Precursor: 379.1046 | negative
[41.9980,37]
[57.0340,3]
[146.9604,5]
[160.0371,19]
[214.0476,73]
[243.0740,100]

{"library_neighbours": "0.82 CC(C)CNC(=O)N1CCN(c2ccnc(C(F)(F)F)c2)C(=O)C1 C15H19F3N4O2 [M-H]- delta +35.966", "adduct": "[M+Cl]-", "formula": "C16H19F3N2O3", "fragments": "57.0340 C3H5O-, 41.9980 CNO-", "diagnostic_ions": "41.9980 = cyanate", "smiles": "CC(C)(C)OC(=O)N1CC(C(=O)Nc2cccc(C(F)(F)F)c2)C1", "instrument": "Orbitrap ID-X", "collision_energy": "NCE 60"}
